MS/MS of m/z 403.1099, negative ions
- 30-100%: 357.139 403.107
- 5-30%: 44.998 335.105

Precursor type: [M+Cl]-. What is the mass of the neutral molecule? 368.1406. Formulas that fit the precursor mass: C17H24N2O5S (-0.3 ppm), C13H20F4N6S (-0.4 ppm), C10H19ClF2N10O (+1.4 ppm); 52 CHNOPSFCl formulas within 5 ppm. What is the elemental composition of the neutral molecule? C17H24N2O5S. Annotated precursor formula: C17H24ClN2O5S-. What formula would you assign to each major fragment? 44.998 CHO2-. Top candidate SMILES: C(CCSC)(NC(=O)CCNC(=O)c1cccc(OC)c1)C(=O)OC. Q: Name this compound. methyl N-((3-methoxyphenyl)carbonyl)-beta-alanylmethioninate. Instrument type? Orbitrap ID-X. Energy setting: NCE 15.
